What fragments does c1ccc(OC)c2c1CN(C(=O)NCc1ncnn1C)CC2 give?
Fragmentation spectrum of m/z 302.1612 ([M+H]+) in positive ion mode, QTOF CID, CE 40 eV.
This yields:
96.0563 (100, C4H6N3+), 135.0813 (33, C9H11O+), 139.0625 (41, C5H7N4O+), 147.0812 (10, C10H11O+), 164.1075 (36, C10H14NO+), 172.0763 (10, C11H10NO+), 175.0634 (25, C8H7N4O+), 190.0875 (17, C11H12NO2+)
Collision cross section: 175.2
